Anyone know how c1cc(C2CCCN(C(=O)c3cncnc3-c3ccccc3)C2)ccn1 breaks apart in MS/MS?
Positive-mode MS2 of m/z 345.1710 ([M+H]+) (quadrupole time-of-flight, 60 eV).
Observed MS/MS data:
strong (>30%): 120.082 [C8H10N+] 128.050 [C9H6N+] 130.066 [C9H8N+]
medium (5-30%): 183.056 [C11H7N2O+] 144.082 [C10H10N+] 118.066 [C8H8N+] 132.081 [C9H10N+] 117.058 [C8H7N+]
CCS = 185.0
